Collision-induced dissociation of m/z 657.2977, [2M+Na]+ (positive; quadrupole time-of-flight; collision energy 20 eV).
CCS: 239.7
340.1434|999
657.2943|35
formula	C17H20FN3O2
fragments	340.1434 C17H20FN3NaO2+
rdbe	9
